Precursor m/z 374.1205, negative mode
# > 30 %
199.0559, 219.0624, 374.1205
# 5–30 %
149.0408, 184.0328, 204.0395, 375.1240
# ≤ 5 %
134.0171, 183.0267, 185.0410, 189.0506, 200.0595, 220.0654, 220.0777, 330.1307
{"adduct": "[M-H]-", "formula": "C20H19F2NO4", "fragments": "219.0624 C13H9F2O-, 204.0395 C12H6F2O-, 199.0559 C13H8FO-, 184.0328 C12H5FO-, 149.0408 C9H6FO-", "smiles": "COc1ccc(-c2ccc(C(=O)N3CCC(C(=O)O)CC3)c(F)c2)c(F)c1", "instrument": "Bruker timsTOF Pro 2", "collision_energy": "stepped 20/40/60 eV", "ccs": "212.3"}
